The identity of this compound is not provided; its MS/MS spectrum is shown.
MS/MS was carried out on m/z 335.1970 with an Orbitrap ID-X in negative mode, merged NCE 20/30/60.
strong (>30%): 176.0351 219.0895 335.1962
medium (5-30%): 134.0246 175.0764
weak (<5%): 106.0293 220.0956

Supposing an [M-H]- ion, M works out to 335.1970 + 1.0073 = 336.2043 Da.
10 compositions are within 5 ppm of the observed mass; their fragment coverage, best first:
C18H28N2O4 -1.9 ppm, 99%
C13H29ClN6O2 +0.7 ppm, 84%
C16H30F2N2OS -1.2 ppm, 84%
The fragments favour C18H28N2O4 (-1.9 ppm; RDBE 6).
Interpretation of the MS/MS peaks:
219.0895 C12H13NO3-, loss of C6H14NO
176.0351 C9H6NO3-, loss of C9H21NO
175.0764 C11H11O2-, loss of C7H16N2O2
Interpreted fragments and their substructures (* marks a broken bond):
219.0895 *Oc1ccc(NC(=O)CCC)cc1C(C)=O
176.0351 *Oc1ccc(NC(*)=O)cc1C(C)=O
What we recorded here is acebutolol, with formula C18H28N2O4 and SMILES CCCC(=O)Nc1ccc(OCC(O)CNC(C)C)c(C(C)=O)c1.
